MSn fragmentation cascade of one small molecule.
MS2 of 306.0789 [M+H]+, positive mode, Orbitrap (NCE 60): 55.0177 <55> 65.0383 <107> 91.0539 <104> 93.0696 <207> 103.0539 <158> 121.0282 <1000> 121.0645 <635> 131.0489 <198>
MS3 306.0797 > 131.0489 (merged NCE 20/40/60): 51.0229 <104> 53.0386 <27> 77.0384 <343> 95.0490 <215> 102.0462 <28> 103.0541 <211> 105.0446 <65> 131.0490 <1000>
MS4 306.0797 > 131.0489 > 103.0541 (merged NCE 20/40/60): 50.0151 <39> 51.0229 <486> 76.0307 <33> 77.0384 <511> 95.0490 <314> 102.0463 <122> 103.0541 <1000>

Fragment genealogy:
C15H16NO4S+ -(C6H9NO3S)-> C9H7O+ -(CO)-> C8H7+
Formula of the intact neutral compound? C15H15NO4S. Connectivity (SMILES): CCOc1ccccc1C(=O)Nc1ccsc1C(=O)OC. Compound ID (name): methyl 3-[(2-ethoxybenzoyl)amino]-2-thiophenecarboxylate.
